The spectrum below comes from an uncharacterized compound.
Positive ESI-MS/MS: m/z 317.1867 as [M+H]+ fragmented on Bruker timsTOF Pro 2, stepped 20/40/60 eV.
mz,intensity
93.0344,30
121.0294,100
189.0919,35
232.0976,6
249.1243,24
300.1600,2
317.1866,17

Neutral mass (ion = [M+H]+): 317.1867 - 1.0073 = 316.1794 Da.
Neutral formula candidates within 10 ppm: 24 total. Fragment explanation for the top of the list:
C11H24N8OS +0.1 ppm, 100%
C18H24N2O3 +2.3 ppm, 100%
C13H25ClN6O +5.0 ppm, 100%
C11H21FN8O2 +7.2 ppm, 100%
Fragment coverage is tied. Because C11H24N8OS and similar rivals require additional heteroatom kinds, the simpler C18H24N2O3 is chosen (+2.3 ppm; RDBE 8).
With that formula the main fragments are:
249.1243 C13H17N2O3+, loss of isoprene (C5H8)
232.0976 C13H14NO3+, loss of C5H11N
189.0919 C12H13O2+, loss of C6H12N2O
121.0294 C7H5O2+, loss of C11H20N2O
93.0344 C6H5O+, loss of C12H20N2O2
Structural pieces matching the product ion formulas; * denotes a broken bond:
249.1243 *Oc1cccc(C(=O)N2CC(C)C(C(N)=O)C2)c1
232.0976 *Oc1cccc(C(=O)N2CC(C)C(C(*)=O)C2)c1
189.0919 *C(=O)c1cccc(OCC=C(C)C)c1
121.0294 *Oc1cccc(C(*)=O)c1
The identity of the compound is CC(C)=CCOc1cccc(C(=O)N2CC(C)C(C(N)=O)C2)c1, formula C18H24N2O3.
